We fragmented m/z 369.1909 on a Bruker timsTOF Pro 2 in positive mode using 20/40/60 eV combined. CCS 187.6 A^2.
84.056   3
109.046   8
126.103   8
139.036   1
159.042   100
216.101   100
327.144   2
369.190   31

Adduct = [M+H]+
Neutral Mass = 368.1824
Formula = C18H23F3N4O
Fragments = 216.101 C11H13F3N+; 159.042 C8H6F3+; 126.103 C6H12N3+
Smiles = CN(Cc1ccc(C(F)(F)F)cc1)C(C)C(=O)Nc1ccnn1C(C)C
Name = 2-[methyl({[4-(trifluoromethyl)phenyl]methyl})amino]-N-[1-(propan-2-yl)-1H-pyrazol-5-yl]propanamide
